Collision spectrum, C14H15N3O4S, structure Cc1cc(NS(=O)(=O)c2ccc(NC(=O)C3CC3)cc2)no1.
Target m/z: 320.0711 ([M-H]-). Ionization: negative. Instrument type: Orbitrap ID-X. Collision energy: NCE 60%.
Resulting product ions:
- DOMINANT: 160.076 [C10H10NO-]
- INTERMEDIATE: 92.050 [C6H6N-],224.038 [C10H10NO3S-]
- MINOR: 63.962 [O2S-],176.071
